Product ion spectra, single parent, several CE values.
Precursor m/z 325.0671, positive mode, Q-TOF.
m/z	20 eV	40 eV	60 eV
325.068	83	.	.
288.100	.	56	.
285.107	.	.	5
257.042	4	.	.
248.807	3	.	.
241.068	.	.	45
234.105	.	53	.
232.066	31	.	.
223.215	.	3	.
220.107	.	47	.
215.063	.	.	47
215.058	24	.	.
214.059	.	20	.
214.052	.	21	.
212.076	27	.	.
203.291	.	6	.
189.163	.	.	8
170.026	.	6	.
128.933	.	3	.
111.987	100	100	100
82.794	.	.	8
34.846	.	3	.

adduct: [M+H]+
fragments: 232.066 C12H12N2OS+, 215.063 C12H11N2S+, 214.052 C9H12NO3S+, 212.076 C10H14NO2S+, 111.987 C4H2NOS+
formula: C14H16N2O3S2
smiles: CCN(C(=O)c1cscn1)c1ccccc1S(=O)(=O)CC
